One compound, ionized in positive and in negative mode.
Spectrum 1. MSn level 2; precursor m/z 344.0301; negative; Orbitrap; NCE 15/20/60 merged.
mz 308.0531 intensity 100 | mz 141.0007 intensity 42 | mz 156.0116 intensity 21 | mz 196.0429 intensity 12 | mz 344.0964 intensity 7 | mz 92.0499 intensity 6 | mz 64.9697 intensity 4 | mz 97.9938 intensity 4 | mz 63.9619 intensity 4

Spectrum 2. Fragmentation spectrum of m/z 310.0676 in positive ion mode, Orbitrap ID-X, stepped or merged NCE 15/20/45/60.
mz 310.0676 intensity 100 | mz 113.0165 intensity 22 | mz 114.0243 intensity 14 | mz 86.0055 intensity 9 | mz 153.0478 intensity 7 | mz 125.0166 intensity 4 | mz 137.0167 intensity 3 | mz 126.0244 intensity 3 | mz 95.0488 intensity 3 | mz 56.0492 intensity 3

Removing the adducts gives 309.0607 from 344.0301 as [M+Cl]-; 309.0603 from 310.0676 as [M+H]+.
Formula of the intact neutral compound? C13H15N3O2S2
For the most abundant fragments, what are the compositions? from the [M+H]+ precursor, 153.0478 C7H9N2S+; 125.0166 C5H5N2S+; 114.0243 C4H6N2S+; 113.0165 C4H5N2S+; 86.0055 C3H4NS+
What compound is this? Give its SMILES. O=S(=O)(NC1CCN(c2nccs2)C1)c1ccccc1
